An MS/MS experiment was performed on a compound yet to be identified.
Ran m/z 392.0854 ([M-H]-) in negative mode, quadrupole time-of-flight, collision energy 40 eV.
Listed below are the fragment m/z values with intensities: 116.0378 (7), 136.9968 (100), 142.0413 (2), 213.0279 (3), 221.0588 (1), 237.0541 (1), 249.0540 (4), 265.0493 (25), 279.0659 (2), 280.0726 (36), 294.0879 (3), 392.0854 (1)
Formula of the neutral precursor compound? C18H14F3N3O4
What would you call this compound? N-(3,5-dimethoxyphenyl)-4-[5-(trifluoromethyl)-1,2,4-oxadiazol-3-yl]benzamide
What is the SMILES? COc1cc(NC(=O)c2ccc(-c3noc(C(F)(F)F)n3)cc2)cc(OC)c1
